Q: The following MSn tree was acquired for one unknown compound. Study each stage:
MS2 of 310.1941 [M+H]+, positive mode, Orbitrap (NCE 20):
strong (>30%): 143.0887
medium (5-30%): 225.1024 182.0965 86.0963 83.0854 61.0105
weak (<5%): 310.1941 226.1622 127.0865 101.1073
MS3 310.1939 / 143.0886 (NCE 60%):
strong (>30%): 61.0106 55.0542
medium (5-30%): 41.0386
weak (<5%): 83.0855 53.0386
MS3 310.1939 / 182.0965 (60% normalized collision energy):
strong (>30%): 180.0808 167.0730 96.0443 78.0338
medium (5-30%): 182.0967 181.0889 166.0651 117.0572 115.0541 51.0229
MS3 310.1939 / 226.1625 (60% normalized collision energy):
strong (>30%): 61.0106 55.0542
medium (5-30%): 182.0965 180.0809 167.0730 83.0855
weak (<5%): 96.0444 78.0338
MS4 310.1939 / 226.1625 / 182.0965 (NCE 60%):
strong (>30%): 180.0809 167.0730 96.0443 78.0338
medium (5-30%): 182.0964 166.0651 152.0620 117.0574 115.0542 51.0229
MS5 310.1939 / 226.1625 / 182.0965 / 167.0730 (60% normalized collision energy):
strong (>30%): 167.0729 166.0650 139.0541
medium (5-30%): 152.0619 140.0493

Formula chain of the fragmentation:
C16H28N3OS+, minus C8H13N3O gives C8H15S+
C16H28N3OS+, minus C3H4N2O gives C13H24NS+, minus H12S gives C13H12N+, minus CH3 gives C12H9N+
1. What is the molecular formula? C16H27N3OS
2. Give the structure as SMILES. C1CCCCC1SCCNC1(c2noc(C)n2)CCCC1
